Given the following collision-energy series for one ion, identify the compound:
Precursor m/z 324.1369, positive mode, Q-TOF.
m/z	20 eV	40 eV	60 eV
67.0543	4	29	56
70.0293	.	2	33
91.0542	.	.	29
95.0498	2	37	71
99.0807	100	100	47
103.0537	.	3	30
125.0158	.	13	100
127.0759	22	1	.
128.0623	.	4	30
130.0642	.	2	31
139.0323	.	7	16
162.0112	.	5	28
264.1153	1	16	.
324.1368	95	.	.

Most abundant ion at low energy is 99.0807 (C6H11O+); at high energy it is 125.0158 (C7H6Cl+).
1. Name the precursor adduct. [M+H]+
2. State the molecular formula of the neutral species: C17H22ClNO3
3. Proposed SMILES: COCC1(C(=O)N2CCOC(c3cccc(Cl)c3)C2)CCC1
4. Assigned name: 2-(3-chlorophenyl)-4-[1-(methoxymethyl)cyclobutanecarbonyl]morpholine
